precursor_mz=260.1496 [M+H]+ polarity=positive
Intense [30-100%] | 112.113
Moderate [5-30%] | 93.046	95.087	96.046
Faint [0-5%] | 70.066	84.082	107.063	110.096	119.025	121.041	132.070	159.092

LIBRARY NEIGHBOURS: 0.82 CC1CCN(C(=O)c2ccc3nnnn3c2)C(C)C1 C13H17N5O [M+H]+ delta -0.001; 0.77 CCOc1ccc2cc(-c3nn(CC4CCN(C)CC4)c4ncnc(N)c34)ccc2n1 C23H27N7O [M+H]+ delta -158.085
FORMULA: C13H17N5O
FRAGMENTS: 112.113 C7H14N+, 96.046 C5H6NO+, 95.087 C7H11+, 70.066 C4H8N+
SMILES: CC1CCCC(C)N1C(=O)c1ccc2nnnn2c1
INSTRUMENT: Bruker timsTOF Pro 2
COLLISION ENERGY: 40 eV
CCS: 248.1
